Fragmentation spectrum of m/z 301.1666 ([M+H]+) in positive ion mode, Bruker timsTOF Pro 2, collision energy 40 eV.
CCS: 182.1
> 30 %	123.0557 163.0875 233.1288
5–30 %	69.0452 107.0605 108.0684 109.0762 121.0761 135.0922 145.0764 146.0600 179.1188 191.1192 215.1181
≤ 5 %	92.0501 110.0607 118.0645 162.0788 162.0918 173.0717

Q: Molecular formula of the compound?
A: C16H20N4O2
Q: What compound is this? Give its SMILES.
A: CC(C)C(=O)Nc1ccc(NC(=O)CCn2cccn2)cc1
